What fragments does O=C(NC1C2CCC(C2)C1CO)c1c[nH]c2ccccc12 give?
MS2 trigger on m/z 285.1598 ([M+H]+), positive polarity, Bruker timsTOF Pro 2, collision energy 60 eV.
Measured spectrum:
strong (>30%): 89.0383 [C7H5+] 116.0496 [C8H6N+] 144.0449 [C9H6NO+]
medium (5-30%): 77.0384 [C6H5+] 79.0539 [C6H7+] 81.0694 [C6H9+] 91.0542 [C7H7+] 107.0857 [C8H11+]
weak (<5%): 118.0656 [C8H8N+]
Collision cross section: 167.2
